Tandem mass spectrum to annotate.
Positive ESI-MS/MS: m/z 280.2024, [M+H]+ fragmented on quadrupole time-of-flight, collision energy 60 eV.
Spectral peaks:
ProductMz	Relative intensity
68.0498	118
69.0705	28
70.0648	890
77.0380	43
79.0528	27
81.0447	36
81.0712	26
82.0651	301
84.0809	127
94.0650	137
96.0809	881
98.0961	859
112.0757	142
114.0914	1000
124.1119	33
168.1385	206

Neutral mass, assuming [M+H]+: 280.2024 - 1.0073 = 279.1951 Da.
Only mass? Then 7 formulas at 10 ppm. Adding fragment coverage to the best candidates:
C8H25N9S -0.9 ppm, 66%
C15H25N3O2 +1.6 ppm, 97%
C8H22FN9O +7.1 ppm, 91%
Result: C15H25N3O2 explains the most MS/MS signal at +1.6 ppm, RDBE 5.
Fragment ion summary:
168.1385 C10H18NO+, loss of C5H8N2O
114.0914 C6H12NO+, loss of C9H14N2O
112.0757 C6H10NO+, loss of C9H16N2O
98.0961 C6H12N+, loss of C9H14N2O2
96.0809 C6H10N+, loss of C9H16N2O2
82.0651 C5H8N+, loss of C10H18N2O2
70.0648 C4H8N+, loss of C11H18N2O2; pyrrolinium (proline/pyrrolidine immonium)
Fragment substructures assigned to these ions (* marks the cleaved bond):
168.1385 *C1CCCN1CCOCC1CC1
98.0961 *CCN1CCCC1*
96.0809 *CCN1CCCC1*
82.0651 *CN1CCCC1*
Structure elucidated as C1CC(c2noc(C(C)C)n2)N(CCOCC2CC2)C1; its formula is C15H25N3O2.
WARNING: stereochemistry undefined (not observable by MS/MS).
